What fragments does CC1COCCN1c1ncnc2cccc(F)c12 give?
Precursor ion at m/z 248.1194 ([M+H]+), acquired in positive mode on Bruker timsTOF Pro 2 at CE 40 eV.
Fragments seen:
strong [over 30%] | 163.0670,190.0779 [C10H9FN3+]
medium [5 to 30%] | 170.0715 [C10H8N3+],146.0404,172.0873 [C10H10N3+],136.0476,149.0515 [C8H6FN2+],248.1200 [C13H15FN3O+]
weak [up to 5%] | 147.0381,122.0406,162.0578,206.0726 [C10H9FN3O+],189.0464 [C10H6FN2O+],95.0296,109.0456 [C7H6F+],126.0341
CCS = 150.2
